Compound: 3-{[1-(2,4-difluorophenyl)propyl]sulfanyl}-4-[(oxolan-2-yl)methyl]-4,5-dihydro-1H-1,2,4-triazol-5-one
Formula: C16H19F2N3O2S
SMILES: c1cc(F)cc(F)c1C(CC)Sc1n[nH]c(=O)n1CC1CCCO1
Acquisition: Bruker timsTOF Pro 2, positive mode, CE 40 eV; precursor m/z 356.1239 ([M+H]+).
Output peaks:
m/z 127.036: 100 "C7H5F2+"; 118.008: 51 "C2H4N3OS+"; 202.065: 36; 67.054: 15 "C5H7+"; 184.054: 11 "C7H10N3OS+"; 85.065: 11 "C5H9O+"; 155.067: 5 "C9H9F2+"; 172.055: 3; 204.063: 3; 120.003: 2.
